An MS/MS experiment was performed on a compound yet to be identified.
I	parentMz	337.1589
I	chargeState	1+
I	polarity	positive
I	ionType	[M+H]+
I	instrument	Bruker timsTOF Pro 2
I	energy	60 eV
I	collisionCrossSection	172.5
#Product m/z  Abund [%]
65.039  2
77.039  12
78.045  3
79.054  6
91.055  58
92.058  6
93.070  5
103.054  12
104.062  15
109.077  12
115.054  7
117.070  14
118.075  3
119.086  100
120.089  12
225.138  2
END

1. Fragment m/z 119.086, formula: C9H11+
2. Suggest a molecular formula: C17H24N2O3S
3. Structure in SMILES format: COCCn1c(S(=O)(=O)Cc2cc(C)cc(C)c2)nc(C)c1C
